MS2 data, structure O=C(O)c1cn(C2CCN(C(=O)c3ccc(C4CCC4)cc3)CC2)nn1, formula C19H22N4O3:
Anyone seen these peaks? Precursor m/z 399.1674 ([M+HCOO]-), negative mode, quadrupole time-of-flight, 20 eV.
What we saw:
174.0929|6 (C11H12NO-);
309.1712|100 (C18H21N4O-);
353.1638|6 (C19H21N4O3-)
CCS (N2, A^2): 204.4
